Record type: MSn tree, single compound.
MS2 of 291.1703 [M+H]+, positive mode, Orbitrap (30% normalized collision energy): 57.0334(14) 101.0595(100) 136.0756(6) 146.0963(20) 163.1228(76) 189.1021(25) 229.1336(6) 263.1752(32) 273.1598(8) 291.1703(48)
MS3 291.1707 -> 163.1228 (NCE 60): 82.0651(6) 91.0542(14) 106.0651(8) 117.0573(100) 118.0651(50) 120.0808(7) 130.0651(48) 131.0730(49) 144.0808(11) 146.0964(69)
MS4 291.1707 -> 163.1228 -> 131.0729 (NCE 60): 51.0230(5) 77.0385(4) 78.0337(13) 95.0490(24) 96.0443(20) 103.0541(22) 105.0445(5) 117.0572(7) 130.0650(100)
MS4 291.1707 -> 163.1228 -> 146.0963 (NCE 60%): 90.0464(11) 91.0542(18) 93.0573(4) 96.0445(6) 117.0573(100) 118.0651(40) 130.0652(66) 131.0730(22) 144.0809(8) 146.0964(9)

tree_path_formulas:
C16H23N2O3+ -(C6H8O3)-> C10H15N2+ -(CH6N)-> C9H9N+
C16H23N2O3+ -(C6H8O3)-> C10H15N2+ -(H3N)-> C10H12N+
Formula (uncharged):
C16H22N2O3
Please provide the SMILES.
CC1OCCOC1C(=O)N1CCC(c2ccccn2)CC1
